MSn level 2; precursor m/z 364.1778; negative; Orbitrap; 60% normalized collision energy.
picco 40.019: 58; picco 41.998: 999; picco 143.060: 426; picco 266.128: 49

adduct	[M-H]-
candidate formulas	C20H23N5O2 (-0.3 ppm), C17H27ClF3N3 (+1.4 ppm), C15H24ClN9 (+2.1 ppm), C17H32FNO2S2 (-2.1 ppm), C9H26ClF2N9O2 (-4.2 ppm); 20 CHNOPSFCl formulas within 5 ppm
formula	C20H23N5O2
fragments	41.998 CNO-
name	N-[1-(3-ETHYL-1,2,4-OXADIAZOL-5-YL)CYCLOHEXYL]-3-PHENYL-1H-PYRAZOLE-5-CARBOXAMIDE
smiles	CCc1noc(C2(NC(=O)c3cc(-c4ccccc4)n[nH]3)CCCCC2)n1
